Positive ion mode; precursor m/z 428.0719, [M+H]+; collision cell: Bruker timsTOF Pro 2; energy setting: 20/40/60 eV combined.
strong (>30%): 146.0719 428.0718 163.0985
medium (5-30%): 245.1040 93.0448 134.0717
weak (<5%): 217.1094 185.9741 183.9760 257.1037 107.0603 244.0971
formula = C19H18BrN5O2
groups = amide, lactam, benzene ring, pyridine, aryl bromide
smiles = O=C(NCCc1nnc2ccccn12)C1CC(=O)N(c2ccc(Br)cc2)C1
